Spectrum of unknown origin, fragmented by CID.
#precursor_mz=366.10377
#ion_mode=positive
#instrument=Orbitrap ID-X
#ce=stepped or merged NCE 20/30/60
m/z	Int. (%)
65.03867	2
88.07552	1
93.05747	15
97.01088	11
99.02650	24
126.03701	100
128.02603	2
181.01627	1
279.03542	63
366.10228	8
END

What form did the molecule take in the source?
[M+H]+
Which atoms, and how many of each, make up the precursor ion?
C17H21ClN3O2S+
Formula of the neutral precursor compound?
C17H20ClN3O2S
Total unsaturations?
9
Enter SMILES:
O=C(NCC(c1cccs1)N1CCOCC1)Nc1cccc(Cl)c1
